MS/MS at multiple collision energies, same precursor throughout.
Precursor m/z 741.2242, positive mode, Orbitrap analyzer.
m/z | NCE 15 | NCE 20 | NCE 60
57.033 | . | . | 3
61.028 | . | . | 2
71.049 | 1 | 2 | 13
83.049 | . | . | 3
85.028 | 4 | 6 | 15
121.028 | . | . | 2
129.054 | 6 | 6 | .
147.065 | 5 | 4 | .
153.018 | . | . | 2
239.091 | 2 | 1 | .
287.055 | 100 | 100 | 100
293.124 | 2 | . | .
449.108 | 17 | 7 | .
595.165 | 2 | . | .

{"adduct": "[M+H]+", "fragments": "449.108 C21H21O11+, 287.055 C15H11O6+, 85.028 C4H5O2+, 71.049 C4H7O+", "formula": "C33H40O19", "np_class": "Shikimates and Phenylpropanoids / Flavonoids", "smiles": "CC1OC(OCC2OC(Oc3c(-c4ccc(O)cc4)oc4cc(O)cc(O)c4c3=O)C(OC3OC(C)C(O)C(O)C3O)C(O)C2O)C(O)C(O)C1O", "name": "Clitorin", "reported_from": "Lysimachia nummularia, Lysimachia fortunei, Lysimachia christinae, Ginkgo biloba and 10 more"}
